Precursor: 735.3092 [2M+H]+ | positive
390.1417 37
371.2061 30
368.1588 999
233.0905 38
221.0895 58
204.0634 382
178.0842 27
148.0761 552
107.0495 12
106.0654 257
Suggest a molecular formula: C18H20F3N3O2. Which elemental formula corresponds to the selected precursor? C36H41F6N6O4+. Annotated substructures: amide; benzene ring; trifluoromethyl. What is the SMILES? CC(=O)Nc1ccc(CNC(=O)c2cc(C)n(CC(F)(F)F)c2C)cc1. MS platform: Bruker timsTOF Pro 2. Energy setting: stepped 20/40/60 eV. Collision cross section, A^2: 255.5.
